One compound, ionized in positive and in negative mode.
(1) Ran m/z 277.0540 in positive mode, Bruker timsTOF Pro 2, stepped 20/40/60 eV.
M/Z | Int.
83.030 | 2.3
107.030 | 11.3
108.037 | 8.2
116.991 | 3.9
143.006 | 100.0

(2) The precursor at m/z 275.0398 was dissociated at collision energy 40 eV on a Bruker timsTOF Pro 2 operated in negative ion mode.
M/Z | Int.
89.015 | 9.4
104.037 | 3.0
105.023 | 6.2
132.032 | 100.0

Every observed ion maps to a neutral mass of 276.0467 from 277.0540 as [M+H]+; 276.0471 from 275.0398 as [M-H]-.
Question: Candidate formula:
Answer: C14H10ClFN2O
Question: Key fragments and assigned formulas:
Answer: from the [M-H]- precursor, 132.032 C7H4N2O-, 104.037 C6H4N2-
Question: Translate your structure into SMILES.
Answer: Cc1ccn(Cc2ccc(F)cc2Cl)c(=O)c1C#N
Question: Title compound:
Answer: 1-[(2-chloro-4-fluorophenyl)methyl]-4-methyl-2-oxo-1,2-dihydropyridine-3-carbonitrile
